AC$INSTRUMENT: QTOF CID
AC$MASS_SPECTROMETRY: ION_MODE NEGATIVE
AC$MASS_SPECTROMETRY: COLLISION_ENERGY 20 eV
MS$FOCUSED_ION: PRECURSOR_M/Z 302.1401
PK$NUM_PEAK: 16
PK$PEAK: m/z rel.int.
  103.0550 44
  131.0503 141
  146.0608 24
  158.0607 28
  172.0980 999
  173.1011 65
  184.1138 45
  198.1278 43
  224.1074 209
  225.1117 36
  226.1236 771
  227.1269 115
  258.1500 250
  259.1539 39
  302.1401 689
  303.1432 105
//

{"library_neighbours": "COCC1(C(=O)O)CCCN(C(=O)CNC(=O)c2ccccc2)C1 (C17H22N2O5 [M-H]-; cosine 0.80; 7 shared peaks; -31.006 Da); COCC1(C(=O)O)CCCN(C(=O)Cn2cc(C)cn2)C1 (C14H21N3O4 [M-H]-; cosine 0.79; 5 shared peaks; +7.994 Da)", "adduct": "[M-H]-", "candidate_formulas": "C17H21NO4 (+1.0 ppm), C12H21F4NO3 (+5.3 ppm), C10H18FN7O3 (+6.1 ppm), C8H20F3N7S (+6.9 ppm), C7H20ClF2N9 (-8.1 ppm); 23 CHNOPSFCl formulas within 10 ppm", "formula": "C17H21NO4", "fragments": "258.1500 C16H20NO2-; 226.1236 C15H16NO-; 172.0980 C8H14NO3-", "smiles": "COCC1(C(=O)O)CCCN(C(=O)C2Cc3ccccc32)C1", "name": "1-{bicyclo[4.2.0]octa-1,3,5-triene-7-carbonyl}-3-(methoxymethyl)piperidine-3-carboxylic acid"}
